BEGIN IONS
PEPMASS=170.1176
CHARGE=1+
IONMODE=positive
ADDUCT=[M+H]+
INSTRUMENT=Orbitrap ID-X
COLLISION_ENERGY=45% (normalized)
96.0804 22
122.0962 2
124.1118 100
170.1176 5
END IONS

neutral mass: 169.1103
formula: C9H15NO2
precursor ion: C9H16NO2+
neutral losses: CH2O2 (formic acid (or H2O + CO)) to 124.1118
rdbe: 3
smiles: O=C(O)C1CCCC2CCCN21
